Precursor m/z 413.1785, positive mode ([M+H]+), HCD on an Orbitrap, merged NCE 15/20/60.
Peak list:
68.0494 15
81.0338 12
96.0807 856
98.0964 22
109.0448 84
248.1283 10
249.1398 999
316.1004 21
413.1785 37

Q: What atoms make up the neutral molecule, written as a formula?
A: C22H22F2N4O2
Q: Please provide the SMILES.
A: O=C(CN1CCCCC1c1nc(-c2ccc(F)cc2)no1)NCc1ccc(F)cc1
Q: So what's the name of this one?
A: 2-{2-[3-(4-FLUOROPHENYL)-1,2,4-OXADIAZOL-5-YL]PIPERIDIN-1-YL}-N-[(4-FLUOROPHENYL)METHYL]ACETAMIDE
